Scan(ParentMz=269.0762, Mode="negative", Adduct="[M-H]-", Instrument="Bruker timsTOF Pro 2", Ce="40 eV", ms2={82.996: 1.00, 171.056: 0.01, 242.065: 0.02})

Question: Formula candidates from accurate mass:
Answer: C15H14N2OS (+2.9 ppm), C12H12F6 (-3.1 ppm), C9H17Cl2FN4 (+7.6 ppm); 29 CHNOPSFCl formulas within 10 ppm
Question: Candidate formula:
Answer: C15H14N2OS
Question: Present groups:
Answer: amide; nitrile; benzene ring; thiophene
Question: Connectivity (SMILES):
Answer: C(=O)(Nc1ccc(C(C)(C)C#N)cc1)c1cccs1
